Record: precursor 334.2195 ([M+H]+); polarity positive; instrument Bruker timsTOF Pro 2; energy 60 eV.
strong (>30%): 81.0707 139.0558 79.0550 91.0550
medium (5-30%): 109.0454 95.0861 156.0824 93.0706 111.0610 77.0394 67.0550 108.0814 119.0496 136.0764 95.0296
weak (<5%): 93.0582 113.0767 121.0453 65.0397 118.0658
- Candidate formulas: C17H29F2NO3 (+2.0 ppm), C15H29ClFN5 (+8.0 ppm), C23H27NO (+8.9 ppm); 13 CHNOPSFCl formulas within 10 ppm
- Which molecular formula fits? C17H29F2NO3
- Predicted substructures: amide; alcohol
- Proposed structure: O=C(NC(CCO)C1CCCCC1)C(F)(F)C1(O)CCCCC1
